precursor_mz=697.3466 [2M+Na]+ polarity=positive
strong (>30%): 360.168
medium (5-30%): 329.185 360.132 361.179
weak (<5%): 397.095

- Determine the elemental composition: C20H23N3O2
- Instrument: Bruker timsTOF Pro 2
- Energy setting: 60 eV
- Collision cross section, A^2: 257.1
